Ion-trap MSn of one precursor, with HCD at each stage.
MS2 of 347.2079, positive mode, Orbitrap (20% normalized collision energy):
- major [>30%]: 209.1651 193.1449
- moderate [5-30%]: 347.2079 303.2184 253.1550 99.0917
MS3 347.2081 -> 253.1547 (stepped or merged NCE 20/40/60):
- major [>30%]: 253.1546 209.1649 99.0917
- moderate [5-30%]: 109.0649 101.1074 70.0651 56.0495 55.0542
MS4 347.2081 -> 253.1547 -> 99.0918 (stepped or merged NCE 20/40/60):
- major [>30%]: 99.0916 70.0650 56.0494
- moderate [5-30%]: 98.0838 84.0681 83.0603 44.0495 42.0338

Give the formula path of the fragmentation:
C18H27N4O3+ -(C5H6N2)-> C13H21N2O3+ -(C8H10O3)-> C5H11N2+
Precursor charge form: [M+H]+. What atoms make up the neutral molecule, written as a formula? C18H26N4O3. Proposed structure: n1ccncc1CCN1CCN(C(=O)C(C(=O)O)C2CCCC2)CC1.
